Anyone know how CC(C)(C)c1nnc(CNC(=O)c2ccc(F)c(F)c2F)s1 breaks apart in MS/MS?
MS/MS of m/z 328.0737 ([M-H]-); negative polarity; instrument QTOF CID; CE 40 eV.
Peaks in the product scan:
- 224.9944[2]
- 192.0153[5]
- 181.0221[7]
- 131.0111[100]
- 112.9813[56]
- 111.0054[52]
- 90.9992[4]
